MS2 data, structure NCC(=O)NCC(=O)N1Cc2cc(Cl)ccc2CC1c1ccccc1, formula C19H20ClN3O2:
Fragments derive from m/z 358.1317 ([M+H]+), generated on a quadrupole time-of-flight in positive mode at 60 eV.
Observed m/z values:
91.0548 7
115.0546 16
125.0157 7
149.0157 34
165.0698 4
190.0771 3
191.0857 54
192.0937 100
212.0390 5
227.0632 3
